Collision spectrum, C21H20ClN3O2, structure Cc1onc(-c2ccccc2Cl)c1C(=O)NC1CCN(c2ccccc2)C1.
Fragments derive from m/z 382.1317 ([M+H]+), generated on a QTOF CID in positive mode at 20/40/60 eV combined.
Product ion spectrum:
[
    104.050,2 "C7H6N+"
    111.000,4 "C6H4Cl+"
    123.000,5
    144.081,2 "C10H10N+"
    146.097,14 "C10H12N+"
    150.011,23 "C8H5ClN+"
    178.006,99 "C9H5ClNO+"
    220.017,6 "C11H7ClNO2+"
    382.133,100 "C21H21ClN3O2+"
]
CCS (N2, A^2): 190.5
